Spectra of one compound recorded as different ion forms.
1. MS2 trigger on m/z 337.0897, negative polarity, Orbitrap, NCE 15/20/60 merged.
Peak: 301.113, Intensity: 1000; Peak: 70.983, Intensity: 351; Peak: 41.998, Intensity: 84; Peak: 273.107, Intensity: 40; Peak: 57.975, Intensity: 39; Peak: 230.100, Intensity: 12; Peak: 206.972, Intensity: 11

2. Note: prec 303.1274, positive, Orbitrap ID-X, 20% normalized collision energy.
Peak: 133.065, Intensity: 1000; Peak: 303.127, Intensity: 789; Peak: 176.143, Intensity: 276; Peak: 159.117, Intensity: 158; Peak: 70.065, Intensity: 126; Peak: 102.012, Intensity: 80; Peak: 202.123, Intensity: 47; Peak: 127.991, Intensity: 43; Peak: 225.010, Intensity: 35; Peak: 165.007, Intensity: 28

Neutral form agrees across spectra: 302.1203 from 337.0897 as [M+Cl]-; 302.1201 from 303.1274 as [M+H]+.
FORMULA	C15H18N4OS
FRAGMENTS	from the [M+Cl]- precursor, 301.113 C15H17N4OS-; 41.998 CNO-
SMILES	Cc1ccc(C)c(C2CCCN2C(=O)Nc2cnns2)c1
NAME	2-(2,5-dimethylphenyl)-N-(1,2,3-thiadiazol-5-yl)pyrrolidine-1-carboxamide
